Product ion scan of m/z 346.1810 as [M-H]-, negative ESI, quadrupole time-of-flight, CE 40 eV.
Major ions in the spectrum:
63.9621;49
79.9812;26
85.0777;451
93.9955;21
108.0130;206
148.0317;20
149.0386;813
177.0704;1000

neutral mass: 347.1879
precursor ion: C15H28N3O4S-
fragments: 177.0704 C6H13N2O2S-, 149.0386 C4H9N2O2S-, 108.0130 C2H6NO2S-, 85.0777 C4H9N2-, 63.9621 O2S-
formula: C15H29N3O4S
rdbe: 3
groups: sulfonamide, urea, piperazine
smiles: CCS(=O)(=O)N1CCN(C(=O)NC2CC(C)(C)OC2(C)C)CC1
name: 4-(ethanesulfonyl)-N-(2,2,5,5-tetramethyloxolan-3-yl)piperazine-1-carboxamide
